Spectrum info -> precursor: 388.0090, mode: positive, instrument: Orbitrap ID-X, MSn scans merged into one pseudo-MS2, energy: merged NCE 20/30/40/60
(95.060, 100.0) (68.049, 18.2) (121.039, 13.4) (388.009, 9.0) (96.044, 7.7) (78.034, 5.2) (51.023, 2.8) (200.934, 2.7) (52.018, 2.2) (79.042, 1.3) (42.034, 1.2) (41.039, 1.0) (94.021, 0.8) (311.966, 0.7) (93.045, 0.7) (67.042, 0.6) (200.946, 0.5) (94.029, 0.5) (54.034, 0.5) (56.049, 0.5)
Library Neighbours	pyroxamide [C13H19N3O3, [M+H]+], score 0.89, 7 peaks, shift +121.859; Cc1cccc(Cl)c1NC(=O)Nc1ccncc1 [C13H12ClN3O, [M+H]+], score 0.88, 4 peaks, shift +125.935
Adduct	[M+H]+
Neutral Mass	387.0019
Formula	C17H11BrFN3O2
Precursor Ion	C17H12BrFN3O2+
Class	Carbonyl compounds
Smiles	O=C(Nc1cccnc1)c1cc(C(=O)c2c(F)cccc2Br)c[nH]1
Name	ERK5-IN-2
